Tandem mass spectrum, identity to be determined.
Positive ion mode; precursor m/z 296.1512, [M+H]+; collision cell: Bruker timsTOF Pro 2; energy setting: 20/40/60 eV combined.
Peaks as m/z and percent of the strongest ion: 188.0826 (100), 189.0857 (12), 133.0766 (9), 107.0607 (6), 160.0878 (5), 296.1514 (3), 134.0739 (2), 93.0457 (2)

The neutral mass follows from [M+H]+ as 296.1512 - 1.0073 = 295.1439 Da.
Of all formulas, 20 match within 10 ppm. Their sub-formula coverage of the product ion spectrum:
C13H18FN5O2 -1.8 ppm, 91%
C16H17N5O +2.1 ppm, 91%
C14H22N3O2P -3.5 ppm, 91%
C8H21N7O3S +4.3 ppm, 82%
C13H21N5OS -9.3 ppm, 91%
Coverage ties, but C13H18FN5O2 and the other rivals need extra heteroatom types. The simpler C16H17N5O is right (+2.1 ppm; RDBE 11).
Fragments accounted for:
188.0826 C10H10N3O+, loss of C6H8N2
160.0878 C9H10N3+, loss of C7H8N2O
107.0607 C6H7N2+, loss of C10H11N3O
Matched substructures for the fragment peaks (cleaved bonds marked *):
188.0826 *C(=O)c1c(C)nn2c(C)cc(C)nc12
160.0878 *c1c(C)nn2c(C)cc(C)nc12
107.0607 *Nc1ccc(C)cn1
Name: 2,5,7-trimethyl-N-(5-methylpyridin-2-yl)pyrazolo[1,5-a]pyrimidine-3-carboxamide; Formula: C16H17N5O; SMILES: c1(C)nn2c(C)cc(C)nc2c1C(=O)Nc1ccc(C)cn1
